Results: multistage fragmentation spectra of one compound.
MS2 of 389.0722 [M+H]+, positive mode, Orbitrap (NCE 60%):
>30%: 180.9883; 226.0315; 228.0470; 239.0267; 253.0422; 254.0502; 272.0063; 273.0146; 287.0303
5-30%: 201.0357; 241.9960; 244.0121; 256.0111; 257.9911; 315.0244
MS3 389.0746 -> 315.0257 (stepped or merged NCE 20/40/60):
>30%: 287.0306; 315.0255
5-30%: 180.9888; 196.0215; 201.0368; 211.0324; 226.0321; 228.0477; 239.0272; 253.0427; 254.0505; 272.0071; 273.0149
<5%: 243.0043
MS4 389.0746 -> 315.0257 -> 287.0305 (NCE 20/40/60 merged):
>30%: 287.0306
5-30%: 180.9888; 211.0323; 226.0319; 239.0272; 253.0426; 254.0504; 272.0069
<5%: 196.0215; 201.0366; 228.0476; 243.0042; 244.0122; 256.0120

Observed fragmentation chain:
C17H17N4O3S2+ -(C2H6N2O)-> C15H11N2O2S2+ -(CO)-> C14H11N2OS2+
1. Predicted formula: C17H16N4O3S2
2. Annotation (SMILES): n1cnc(SCC(=O)NC(=O)NC)c2c(-c3cccc(OC)c3)csc12
